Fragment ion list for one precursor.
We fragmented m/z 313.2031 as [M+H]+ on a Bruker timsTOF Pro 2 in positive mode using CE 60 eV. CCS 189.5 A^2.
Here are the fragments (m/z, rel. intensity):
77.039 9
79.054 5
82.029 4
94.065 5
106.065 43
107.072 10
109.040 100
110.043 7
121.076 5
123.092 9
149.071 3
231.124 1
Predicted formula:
C18H24N4O
Write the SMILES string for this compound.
Cc1ccc(CNC(=O)c2cnn(C3CCCCC3)c2C)cn1
Name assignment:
1-cyclohexyl-5-methyl-N-[(6-methylpyridin-3-yl)methyl]-1H-pyrazole-4-carboxamide
